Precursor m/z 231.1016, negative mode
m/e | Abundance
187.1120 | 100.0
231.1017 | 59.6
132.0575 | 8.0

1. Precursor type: [M-H]-
2. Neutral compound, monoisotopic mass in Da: 232.1099
3. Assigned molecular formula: C14H16O3
4. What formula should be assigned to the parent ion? C14H15O3-
5. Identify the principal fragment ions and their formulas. 187.1120 C13H15O-; 132.0575 C9H8O-
6. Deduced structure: CC1(C)CC2(CC2C(=O)O)c2ccccc2O1
7. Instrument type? Orbitrap ID-X
8. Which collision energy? 20% (normalized)
